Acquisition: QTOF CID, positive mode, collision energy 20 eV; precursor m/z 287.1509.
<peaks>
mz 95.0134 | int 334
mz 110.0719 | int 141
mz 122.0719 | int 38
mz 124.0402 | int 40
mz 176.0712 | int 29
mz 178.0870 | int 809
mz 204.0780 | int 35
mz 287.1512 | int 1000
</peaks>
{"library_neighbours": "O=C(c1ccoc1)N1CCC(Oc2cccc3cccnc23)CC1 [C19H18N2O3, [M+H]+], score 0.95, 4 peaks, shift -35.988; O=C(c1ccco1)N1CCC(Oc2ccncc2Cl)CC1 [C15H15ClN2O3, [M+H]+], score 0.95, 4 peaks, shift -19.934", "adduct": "[M+H]+", "neutral_mass": "286.1430", "formula": "C15H18N4O2", "smiles": "CN(c1cccnn1)C1CCN(C(=O)c2ccoc2)CC1"}
